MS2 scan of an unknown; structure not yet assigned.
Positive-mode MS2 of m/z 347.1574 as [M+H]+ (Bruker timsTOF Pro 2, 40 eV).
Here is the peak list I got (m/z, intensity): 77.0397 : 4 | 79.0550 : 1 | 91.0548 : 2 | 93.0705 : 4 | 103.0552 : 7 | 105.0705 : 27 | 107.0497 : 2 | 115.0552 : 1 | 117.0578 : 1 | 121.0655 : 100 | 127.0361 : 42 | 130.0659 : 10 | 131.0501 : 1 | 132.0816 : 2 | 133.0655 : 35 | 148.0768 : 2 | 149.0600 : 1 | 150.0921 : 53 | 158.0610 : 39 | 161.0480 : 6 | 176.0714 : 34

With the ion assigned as [M+H]+, the free molecule has mass 347.1574 - 1.0073 = 346.1501.
Of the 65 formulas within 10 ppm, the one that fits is C19H20F2N2O2 (+2.4 ppm, RDBE 10).
Annotated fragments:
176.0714 C10H10NO2+, loss of C9H11F2N
161.0480 C9H7NO2+, loss of C10H14F2N
127.0361 C7H5F2+, loss of C12H16N2O2
These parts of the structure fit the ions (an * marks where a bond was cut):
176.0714 *C(=O)N1CCc2ccc(O)cc2C1
127.0361 *Cc1c(F)cccc1F
Name: N-[1-(2,6-difluorophenyl)propan-2-yl]-7-hydroxy-1,2,3,4-tetrahydroisoquinoline-2-carboxamide; Formula: C19H20F2N2O2; SMILES: CC(Cc1c(F)cccc1F)NC(=O)N1CCc2ccc(O)cc2C1
